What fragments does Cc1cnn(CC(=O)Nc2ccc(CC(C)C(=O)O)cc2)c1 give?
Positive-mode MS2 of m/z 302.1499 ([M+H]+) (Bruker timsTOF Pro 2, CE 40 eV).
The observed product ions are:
| m/z | rel. int. | ion |
|---|---|---|
| 68.0500 | 4 |  |
| 83.0603 | 2 | C4H7N2+ |
| 95.0609 | 100 | C5H7N2+ |
| 106.0657 | 4 | C7H8N+ |
| 118.0659 | 6 | C8H8N+ |
| 119.0736 | 9 | C8H9N+ |
| 146.0602 | 4 | C9H8NO+ |
| 192.1027 | 11 | C11H14NO2+ |
CCS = 170.9
